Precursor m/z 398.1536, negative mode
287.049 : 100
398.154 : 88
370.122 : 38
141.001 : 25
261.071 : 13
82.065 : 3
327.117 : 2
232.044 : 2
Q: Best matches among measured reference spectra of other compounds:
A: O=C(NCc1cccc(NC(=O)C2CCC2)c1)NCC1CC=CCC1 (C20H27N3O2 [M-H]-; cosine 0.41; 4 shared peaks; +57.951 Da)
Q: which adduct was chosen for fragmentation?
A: [M-H]-
Q: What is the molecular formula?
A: C21H25N3O3S
Q: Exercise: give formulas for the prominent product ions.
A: 370.122 C19H20N3O3S-; 287.049 C14H11N2O3S-; 141.001 C6H5O2S-
Q: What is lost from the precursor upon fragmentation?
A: C2H4 (ethylene) to 370.122
Q: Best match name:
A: N-[(2-benzenesulfonamidophenyl)methyl]-5-azaspiro[3.4]octane-5-carboxamide
Q: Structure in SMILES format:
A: O=C(NCc1ccccc1NS(=O)(=O)c1ccccc1)N1CCCC12CCC2
Q: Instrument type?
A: Bruker timsTOF Pro 2
Q: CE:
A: 40 eV
Q: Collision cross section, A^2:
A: 197.0
